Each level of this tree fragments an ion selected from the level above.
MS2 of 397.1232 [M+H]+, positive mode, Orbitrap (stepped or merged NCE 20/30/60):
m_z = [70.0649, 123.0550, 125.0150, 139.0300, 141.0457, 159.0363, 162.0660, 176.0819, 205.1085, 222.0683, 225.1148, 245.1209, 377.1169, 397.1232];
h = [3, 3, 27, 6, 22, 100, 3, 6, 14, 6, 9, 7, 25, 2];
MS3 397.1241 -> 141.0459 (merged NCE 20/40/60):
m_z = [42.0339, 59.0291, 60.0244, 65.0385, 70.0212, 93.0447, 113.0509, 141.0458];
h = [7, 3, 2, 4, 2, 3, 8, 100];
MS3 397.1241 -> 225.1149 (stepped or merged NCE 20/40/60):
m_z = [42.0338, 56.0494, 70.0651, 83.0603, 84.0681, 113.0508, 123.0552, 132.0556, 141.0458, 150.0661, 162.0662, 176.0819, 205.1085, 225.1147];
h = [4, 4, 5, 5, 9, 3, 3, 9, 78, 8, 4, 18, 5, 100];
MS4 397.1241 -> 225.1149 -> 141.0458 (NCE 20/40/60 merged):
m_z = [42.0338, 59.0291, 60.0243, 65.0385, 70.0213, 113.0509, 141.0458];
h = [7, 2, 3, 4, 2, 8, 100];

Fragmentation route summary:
C18H20ClF2N4O2+ -(C12H14ClFN2O)-> C6H6FN2O+
C18H20ClF2N4O2+ -(C8H6ClFO)-> C10H14FN4O+ -(C4H8N2)-> C6H6FN2O+
FORMULA: C18H19ClF2N4O2
SMILES: Cn1cc(C(=O)N2CCN(C(=O)Cc3ccc(Cl)cc3)CC2)c(C(F)F)n1
